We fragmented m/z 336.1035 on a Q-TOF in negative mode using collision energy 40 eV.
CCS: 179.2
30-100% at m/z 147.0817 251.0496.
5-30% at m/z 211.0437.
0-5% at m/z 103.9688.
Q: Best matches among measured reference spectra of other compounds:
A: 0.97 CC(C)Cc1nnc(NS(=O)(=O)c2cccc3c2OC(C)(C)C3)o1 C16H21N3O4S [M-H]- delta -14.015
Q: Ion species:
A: [M-H]-
Q: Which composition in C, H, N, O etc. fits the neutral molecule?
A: C15H19N3O4S
Q: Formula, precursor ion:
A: C15H18N3O4S-
Q: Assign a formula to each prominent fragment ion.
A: 251.0496 C11H11N2O3S-, 211.0437 C10H11O3S-, 147.0817 C10H11O-
Q: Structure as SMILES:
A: CCCc1nnc(NS(=O)(=O)c2cccc3c2OC(C)(C)C3)o1
Q: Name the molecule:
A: 2,2-dimethyl-N-(5-propyl-1,3,4-oxadiazol-2-yl)-2,3-dihydro-1-benzofuran-7-sulfonamide
